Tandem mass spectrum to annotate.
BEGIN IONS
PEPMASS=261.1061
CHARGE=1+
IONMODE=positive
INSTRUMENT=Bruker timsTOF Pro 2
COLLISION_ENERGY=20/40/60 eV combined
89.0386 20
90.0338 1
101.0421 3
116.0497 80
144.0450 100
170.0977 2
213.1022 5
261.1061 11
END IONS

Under [M+H-H2O]+, neutral M equals 261.1061 + 17.0033 = 278.1094 Da.
Mass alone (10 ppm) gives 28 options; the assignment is C14H18N2O2S, error +1.8 ppm, RDBE 7.
Assigned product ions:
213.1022 C13H13N2O+, loss of methanethiol (CH4S)
144.0450 C9H6NO+, loss of C5H11NS
116.0497 C8H6N+, loss of C6H11NOS
Structural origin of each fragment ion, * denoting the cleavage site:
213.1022 *CC(*)C(C)NC(=O)c1cccc2cc[nH]c12
144.0450 *C(=O)c1cccc2cc[nH]c12
116.0497 *c1cccc2cc[nH]c12
So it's CSC(CO)C(C)NC(=O)c1cccc2cc[nH]c12, which fits C14H18N2O2S.
